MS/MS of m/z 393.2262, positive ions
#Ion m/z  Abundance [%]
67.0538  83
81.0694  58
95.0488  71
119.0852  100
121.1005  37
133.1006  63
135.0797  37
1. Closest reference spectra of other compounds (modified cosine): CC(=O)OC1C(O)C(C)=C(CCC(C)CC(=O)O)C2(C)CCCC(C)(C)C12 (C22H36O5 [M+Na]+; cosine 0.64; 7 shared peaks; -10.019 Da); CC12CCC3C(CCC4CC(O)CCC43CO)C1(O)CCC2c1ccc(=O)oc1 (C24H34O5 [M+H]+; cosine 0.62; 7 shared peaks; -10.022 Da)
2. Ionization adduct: [M+H-H2O]+
3. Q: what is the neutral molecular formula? C22H34O7
4. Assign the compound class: Prenol lipids
5. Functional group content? ester; ketone; alcohol
6. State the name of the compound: Isoforskolin
7. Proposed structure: C=CC1(C)CC(=O)C2(O)C(C)(O1)C(O)C(OC(C)=O)C1C(C)(C)CCC(O)C12C
8. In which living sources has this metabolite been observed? Excoecaria cochinchinensis
9. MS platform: Orbitrap ID-X
10. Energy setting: 60% (normalized)
